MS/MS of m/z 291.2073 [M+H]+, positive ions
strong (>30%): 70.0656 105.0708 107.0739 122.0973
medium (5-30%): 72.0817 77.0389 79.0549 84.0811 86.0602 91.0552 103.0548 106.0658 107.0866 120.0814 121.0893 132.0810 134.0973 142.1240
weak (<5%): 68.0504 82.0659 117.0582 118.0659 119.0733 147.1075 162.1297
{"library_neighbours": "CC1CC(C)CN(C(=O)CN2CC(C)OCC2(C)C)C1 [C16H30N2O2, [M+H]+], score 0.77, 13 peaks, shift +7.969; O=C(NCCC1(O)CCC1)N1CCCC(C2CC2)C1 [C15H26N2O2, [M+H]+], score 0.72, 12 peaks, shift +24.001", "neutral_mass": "290.1994", "candidate_formulas": "C14H27FN2O3 (-1.9 ppm), C17H26N2O2 (+2.1 ppm), C10H23FN8O (+7.4 ppm); 8 CHNOPSFCl formulas within 10 ppm", "formula": "C17H26N2O2", "precursor_ion": "C17H27N2O2+", "fragments": "134.0973 C9H12N+; 122.0973 C8H12N+; 107.0739 C7H9N+; 106.0658 C7H8N+; 105.0708 C8H9+; 79.0549 C6H7+; 72.0817 C4H10N+; 70.0656 C4H8N+", "name": "N-(2,5-dimethylphenyl)-2-(2,5,5-trimethylmorpholin-4-yl)acetamide", "smiles": "Cc1ccc(C)c(NC(=O)CN2CC(C)OCC2(C)C)c1", "instrument": "Bruker timsTOF Pro 2", "collision_energy": "60 eV", "ccs": "171.5"}
